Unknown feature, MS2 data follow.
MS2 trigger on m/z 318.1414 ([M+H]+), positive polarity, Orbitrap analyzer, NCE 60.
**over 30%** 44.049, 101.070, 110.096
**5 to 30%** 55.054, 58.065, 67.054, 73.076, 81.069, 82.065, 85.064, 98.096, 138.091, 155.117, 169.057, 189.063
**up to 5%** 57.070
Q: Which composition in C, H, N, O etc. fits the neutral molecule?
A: C14H18F3N3O2
Q: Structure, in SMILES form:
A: NC(=O)CN1CCCC(COc2ncccc2C(F)(F)F)C1
